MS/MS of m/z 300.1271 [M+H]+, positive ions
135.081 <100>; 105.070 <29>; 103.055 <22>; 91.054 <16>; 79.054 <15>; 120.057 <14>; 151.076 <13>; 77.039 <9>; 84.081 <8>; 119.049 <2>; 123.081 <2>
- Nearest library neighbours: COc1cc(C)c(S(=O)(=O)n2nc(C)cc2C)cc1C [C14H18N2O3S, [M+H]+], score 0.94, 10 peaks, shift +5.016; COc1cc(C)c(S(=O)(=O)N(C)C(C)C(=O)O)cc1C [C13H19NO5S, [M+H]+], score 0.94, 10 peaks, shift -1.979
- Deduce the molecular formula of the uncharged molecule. C14H21NO4S
- Can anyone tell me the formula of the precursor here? C14H22NO4S+
- Annotated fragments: 135.081 C9H11O+; 120.057 C8H8O+; 105.070 C8H9+; 103.055 C8H7+; 91.054 C7H7+; 84.081 C5H10N+; 77.039 C6H5+
- Mass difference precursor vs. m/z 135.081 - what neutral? C5H11NO3S
- Resolved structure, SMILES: COc1cc(C)c(S(=O)(=O)NCC2CCCO2)cc1C
- Record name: 4-methoxy-2,5-dimethyl-N-[(oxolan-2-yl)methyl]benzene-1-sulfonamide
- Instrument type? Bruker timsTOF Pro 2
- Which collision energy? 40 eV
- Collision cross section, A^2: 168.0
